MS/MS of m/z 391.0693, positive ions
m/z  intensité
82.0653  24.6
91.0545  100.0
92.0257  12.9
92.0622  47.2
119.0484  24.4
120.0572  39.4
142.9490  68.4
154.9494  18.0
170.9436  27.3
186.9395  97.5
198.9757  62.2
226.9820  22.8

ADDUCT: [M+H]+
NEUTRAL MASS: 390.0613
FORMULA: C15H23BrN2O3S
FRAGMENTS: 198.9757 C8H8BrO+; 142.9490 C5H4Br+; 91.0545 C7H7+
RDBE: 5
SMILES: CCOc1ccc(S(=O)(=O)N2CCCC(CNC)C2)cc1Br
NAME: {[1-(3-bromo-4-ethoxybenzenesulfonyl)piperidin-3-yl]methyl}(methyl)amine
INSTRUMENT: Bruker timsTOF Pro 2
COLLISION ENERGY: 60 eV
CCS: 186.0
